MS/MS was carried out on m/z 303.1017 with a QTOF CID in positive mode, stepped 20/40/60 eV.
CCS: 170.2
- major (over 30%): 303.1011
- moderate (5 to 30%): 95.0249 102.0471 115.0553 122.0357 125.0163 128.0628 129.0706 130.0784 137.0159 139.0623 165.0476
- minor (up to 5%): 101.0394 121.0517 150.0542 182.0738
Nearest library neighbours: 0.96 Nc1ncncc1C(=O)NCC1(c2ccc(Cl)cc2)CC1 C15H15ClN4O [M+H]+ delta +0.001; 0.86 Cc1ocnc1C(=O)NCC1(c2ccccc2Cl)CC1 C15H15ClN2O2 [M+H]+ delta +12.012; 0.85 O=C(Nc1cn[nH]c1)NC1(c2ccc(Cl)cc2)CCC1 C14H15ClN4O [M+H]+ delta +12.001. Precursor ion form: [M+H]+. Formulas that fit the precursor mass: C15H15ClN4O (+3.3 ppm), C15H23ClS2 (+4.8 ppm), C13H19O6P (+8.3 ppm); 56 CHNOPSFCl formulas within 10 ppm. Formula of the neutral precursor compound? C15H15ClN4O. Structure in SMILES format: Nc1ncncc1C(=O)NCC1(c2cccc(Cl)c2)CC1.
